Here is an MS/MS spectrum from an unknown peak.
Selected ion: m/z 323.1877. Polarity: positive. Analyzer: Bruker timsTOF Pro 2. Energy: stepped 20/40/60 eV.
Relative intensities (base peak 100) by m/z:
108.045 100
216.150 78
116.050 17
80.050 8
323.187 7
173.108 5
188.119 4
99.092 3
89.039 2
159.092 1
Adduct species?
[M+H]+
If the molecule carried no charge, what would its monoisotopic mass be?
322.1794
Formula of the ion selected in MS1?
C19H23N4O+
Write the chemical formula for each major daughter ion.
216.150 C13H18N3+, 173.108 C11H13N2+, 116.050 C8H6N+, 108.045 C6H6NO+, 80.050 C5H6N+
Which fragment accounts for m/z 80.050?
C5H6N+
Neutral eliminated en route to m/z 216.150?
C6H5NO
What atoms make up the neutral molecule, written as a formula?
C19H22N4O
Ring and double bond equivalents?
11
What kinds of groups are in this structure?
amide; tertiary amine; nitrile; benzene ring
2D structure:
Cc1c[nH]cc1C(=O)N1CCCN(Cc2ccc(C#N)cc2)CC1
